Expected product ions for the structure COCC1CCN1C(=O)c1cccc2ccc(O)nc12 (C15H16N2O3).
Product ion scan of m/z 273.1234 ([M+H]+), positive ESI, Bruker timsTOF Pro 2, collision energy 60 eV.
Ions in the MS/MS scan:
89.039 (78%)
90.034 (2%)
116.050 (100%) = C8H6N+
144.045 (5%) = C9H6NO+
172.040 (8%) = C10H6NO2+
